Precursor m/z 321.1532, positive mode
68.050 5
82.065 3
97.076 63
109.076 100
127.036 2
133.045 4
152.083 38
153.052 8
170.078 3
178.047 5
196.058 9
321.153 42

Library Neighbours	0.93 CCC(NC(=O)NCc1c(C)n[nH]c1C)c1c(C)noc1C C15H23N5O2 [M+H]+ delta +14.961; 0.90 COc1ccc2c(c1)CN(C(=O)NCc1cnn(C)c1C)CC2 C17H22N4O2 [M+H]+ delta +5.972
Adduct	[M+H]+
Formula	C16H18F2N4O
Groups	urea; benzene ring; pyrazole; aryl fluoride
Smiles	Fc1cc(F)cc2c1CCN(C(=O)NCc1c(C)n[nH]c1C)C2
Instrument	Bruker timsTOF Pro 2
Collision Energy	20/40/60 eV combined
Ccs	178.7
